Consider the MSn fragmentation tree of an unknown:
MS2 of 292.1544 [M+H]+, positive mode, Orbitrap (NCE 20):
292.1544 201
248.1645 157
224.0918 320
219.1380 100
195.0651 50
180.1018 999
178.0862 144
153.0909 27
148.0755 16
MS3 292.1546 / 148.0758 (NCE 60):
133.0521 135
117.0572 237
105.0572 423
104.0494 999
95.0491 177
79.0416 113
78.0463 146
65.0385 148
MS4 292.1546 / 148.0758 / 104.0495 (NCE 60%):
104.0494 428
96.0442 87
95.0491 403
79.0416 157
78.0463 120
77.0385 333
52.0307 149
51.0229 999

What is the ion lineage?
C16H22NO4+, minus C7H12O3 gives C9H10NO+, minus C2H4O gives C7H6N+
Formula	C16H21NO4
Smiles	c1c(OC)cc(OC)cc1C(C(=O)O)N1CC=C(C)CC1
